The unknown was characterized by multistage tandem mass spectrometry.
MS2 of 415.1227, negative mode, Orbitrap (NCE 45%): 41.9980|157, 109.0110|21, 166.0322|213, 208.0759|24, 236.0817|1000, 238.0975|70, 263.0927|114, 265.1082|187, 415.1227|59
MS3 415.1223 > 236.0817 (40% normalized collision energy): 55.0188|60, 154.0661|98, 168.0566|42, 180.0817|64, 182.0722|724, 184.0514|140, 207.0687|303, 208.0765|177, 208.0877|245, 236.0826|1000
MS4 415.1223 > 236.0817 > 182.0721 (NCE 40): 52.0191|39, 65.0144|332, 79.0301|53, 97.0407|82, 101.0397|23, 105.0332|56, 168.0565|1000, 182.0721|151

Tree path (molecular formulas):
C23H19N4O2S- -(C9H9NOS)-> C14H10N3O- -(C3H2O)-> C11H8N3-
ADDUCT: [M-H]-
FORMULA: C23H20N4O2S
SMILES: O=C(CSc1ccccc1)N1CCc2nc3cc(-c4ccccc4)[nH]n3c(=O)c2C1
